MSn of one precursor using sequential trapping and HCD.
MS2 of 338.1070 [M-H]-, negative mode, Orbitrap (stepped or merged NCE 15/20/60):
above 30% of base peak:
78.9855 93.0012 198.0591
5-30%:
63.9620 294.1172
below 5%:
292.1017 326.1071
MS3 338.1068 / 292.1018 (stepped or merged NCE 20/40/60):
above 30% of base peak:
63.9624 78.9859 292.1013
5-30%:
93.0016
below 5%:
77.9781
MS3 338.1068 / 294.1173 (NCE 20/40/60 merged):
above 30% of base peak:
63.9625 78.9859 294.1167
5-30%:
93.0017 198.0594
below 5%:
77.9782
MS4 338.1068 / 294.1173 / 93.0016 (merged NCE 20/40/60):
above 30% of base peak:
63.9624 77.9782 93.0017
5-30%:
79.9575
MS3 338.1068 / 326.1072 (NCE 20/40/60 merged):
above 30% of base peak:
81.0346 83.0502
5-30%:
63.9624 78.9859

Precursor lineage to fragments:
C16H20NO5S-, minus CH2O2 gives C15H18NO3S-
C16H20NO5S-, minus CO2 gives C15H20NO3S-, minus C13H15NO gives C2H5O2S-
C16H20NO5S-, minus C gives C15H20NO5S-
So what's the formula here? C16H21NO5S
Deduced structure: C1(C(=O)O)(C(=O)Nc2ccc(CCS(C)(=O)=O)cc2)CCCC1
